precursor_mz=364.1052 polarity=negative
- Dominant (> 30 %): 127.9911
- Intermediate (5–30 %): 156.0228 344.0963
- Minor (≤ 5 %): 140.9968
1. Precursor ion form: [M-H]-
2. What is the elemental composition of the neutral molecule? C15H19ClF3N3O2
3. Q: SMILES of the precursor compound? CCOc1ncc(C(=O)NC2CCCN(CC(F)(F)F)C2)cc1Cl
4. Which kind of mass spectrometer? Bruker timsTOF Pro 2
5. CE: 40 eV
6. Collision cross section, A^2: 187.1
